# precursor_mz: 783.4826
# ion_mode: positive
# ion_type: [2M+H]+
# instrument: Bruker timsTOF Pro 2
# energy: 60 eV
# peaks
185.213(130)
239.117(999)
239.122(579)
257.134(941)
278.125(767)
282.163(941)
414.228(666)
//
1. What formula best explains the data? C23H29N5O
2. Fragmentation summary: 282.163 C17H20N3O+; 239.117 C15H15N2O+
3. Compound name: 1-phenyl-N-[1-(1,3,5-trimethyl-1H-pyrazol-4-yl)ethyl]-1H,4H,5H,6H,7H,8H-cyclohepta[c]pyrazole-3-carboxamide
4. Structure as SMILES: Cn1nc(C)c(C(C)NC(=O)c2nn(-c3ccccc3)c3c2CCCCC3)c1C
